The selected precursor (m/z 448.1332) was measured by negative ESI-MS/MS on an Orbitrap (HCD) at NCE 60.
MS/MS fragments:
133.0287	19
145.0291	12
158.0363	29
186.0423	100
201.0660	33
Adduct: [M-H]-
Neutral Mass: 449.1409
Formula: C24H23N3O4S
Precursor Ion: C24H22N3O4S-
Smiles: CNC(=O)c1c(NC(=O)c2ccc(-c3ccccc3)cc2)sc2c1CCN(C(=O)OC)C2
